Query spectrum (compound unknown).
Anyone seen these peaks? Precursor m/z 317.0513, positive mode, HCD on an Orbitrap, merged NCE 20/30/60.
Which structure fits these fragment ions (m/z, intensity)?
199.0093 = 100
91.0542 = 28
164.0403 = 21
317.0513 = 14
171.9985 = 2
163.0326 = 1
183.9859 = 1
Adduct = [M+H]+
Formula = C16H13ClN2OS
Smiles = c1c(C)c(Cl)cc2nc(NC(=O)Cc3ccccc3)sc12
